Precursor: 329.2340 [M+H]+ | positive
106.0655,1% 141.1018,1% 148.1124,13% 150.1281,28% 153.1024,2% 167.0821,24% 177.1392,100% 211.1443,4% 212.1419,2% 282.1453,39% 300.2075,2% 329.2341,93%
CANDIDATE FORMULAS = C19H28N4O (+1.3 ppm), C14H28F4N4 (+5.2 ppm), C13H30F2N4O3 (-5.7 ppm); 14 CHNOPSFCl formulas within 10 ppm
FORMULA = C19H28N4O
FRAGMENTS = 177.1392 C11H17N2+; 150.1281 C10H16N+; 148.1124 C10H14N+
GROUPS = secondary amine, pyridine, pyrazole
NAME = rac-{[6-(2-methylpropyl)pyridin-3-yl]methyl}({[(2R,3S)-2-(1H-pyrazol-4-yl)oxan-3-yl]methyl})amine
SMILES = CC(C)Cc1ccc(CNCC2CCCOC2c2cn[nH]c2)cn1
INSTRUMENT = Bruker timsTOF Pro 2
COLLISION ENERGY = 20 eV
CCS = 180.4
